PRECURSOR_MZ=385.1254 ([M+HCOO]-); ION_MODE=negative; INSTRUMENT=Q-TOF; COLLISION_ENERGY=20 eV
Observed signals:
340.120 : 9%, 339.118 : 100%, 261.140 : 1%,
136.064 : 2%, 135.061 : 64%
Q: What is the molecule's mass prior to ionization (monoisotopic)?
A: 340.1257
Q: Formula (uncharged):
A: C16H21FN2O3S
Q: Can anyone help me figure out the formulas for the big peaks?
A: 339.118 C16H20FN2O3S-, 135.061 C9H8F-
Q: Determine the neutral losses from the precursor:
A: CH2O2 (formic acid from the adduct) to 339.118
Q: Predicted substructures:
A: amide; sulfonamide; benzene ring; piperidine; aryl fluoride
Q: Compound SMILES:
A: CS(=O)(=O)N1CCCC(NC(=O)CC=Cc2cccc(F)c2)C1
